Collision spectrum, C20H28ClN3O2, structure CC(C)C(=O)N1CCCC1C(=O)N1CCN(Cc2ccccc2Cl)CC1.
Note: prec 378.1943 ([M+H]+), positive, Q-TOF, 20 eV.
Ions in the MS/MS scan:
Product m/z | relative abundance
70.066 | 12.9
140.107 | 82.4
168.102 | 100.0
211.100 | 5.4
378.195 | 91.2
